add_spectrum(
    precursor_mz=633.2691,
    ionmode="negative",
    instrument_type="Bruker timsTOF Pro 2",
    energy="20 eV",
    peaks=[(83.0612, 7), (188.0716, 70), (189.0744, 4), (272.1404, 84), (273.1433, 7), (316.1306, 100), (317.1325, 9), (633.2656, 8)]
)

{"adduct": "[2M-H]-", "formula": "C16H19N3O4", "fragments": "316.1306 C16H18N3O4-, 272.1404 C15H18N3O2-, 188.0716 C11H10NO2-, 83.0612 C4H7N2-", "rdbe": "9", "smiles": "CC(C)c1noc(CCC(=O)Nc2cccc(CC(=O)O)c2)n1"}
